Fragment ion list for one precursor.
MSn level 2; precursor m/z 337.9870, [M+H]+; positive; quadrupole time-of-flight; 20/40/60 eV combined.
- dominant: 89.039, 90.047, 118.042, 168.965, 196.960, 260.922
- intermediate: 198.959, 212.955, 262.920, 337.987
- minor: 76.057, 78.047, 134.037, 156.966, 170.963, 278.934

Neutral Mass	336.9784
Fragments	260.922 C8H6BrO3S+; 196.960 C8H6BrO+; 168.965 C7H6Br+; 118.042 C8H6O+
Formula	C11H13BrFNO3S
Smiles	O=S(=O)(NCCCF)c1cc(Br)cc2c1OCC2
